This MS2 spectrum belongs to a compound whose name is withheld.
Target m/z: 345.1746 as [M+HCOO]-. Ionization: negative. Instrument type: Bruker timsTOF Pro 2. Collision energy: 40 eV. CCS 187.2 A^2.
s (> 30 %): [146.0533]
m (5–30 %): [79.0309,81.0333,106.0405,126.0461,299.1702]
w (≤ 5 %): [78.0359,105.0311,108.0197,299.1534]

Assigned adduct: [M+HCOO]-. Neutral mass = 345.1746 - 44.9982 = 300.1764 Da.
Mass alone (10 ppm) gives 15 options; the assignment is C14H22F2N4O, error +0.8 ppm, RDBE 5.
Fragment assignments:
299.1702 C14H21F2N4O-, loss of formic acid from the adduct (CH2O2)
146.0533 C5H6F2N3-, loss of C10H17NO3
126.0461 C5H5FN3-, loss of C10H18FNO3
108.0197 C4H2N3O-, loss of C11H21F2NO2
106.0405 C5H4N3-, loss of C10H19F2NO3
81.0333 C5H5O-, loss of C10H18F2N4O2
The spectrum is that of 3-[1-(2,2-difluoroethyl)-1H-pyrazol-4-yl]-1-(4,4-dimethylcyclohexyl)urea, C14H22F2N4O, SMILES CC1(C)CCC(NC(=O)Nc2cnn(CC(F)F)c2)CC1.
